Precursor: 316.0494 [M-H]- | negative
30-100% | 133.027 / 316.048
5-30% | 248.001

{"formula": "C15H12ClN3O3", "precursor_ion": "C15H11ClN3O3-", "smiles": "CC(Oc1cccc(Cl)c1)c1nc(-c2ccc(=O)[nH]c2)no1", "instrument": "Orbitrap ID-X", "collision_energy": "stepped or merged NCE 20/30/60"}
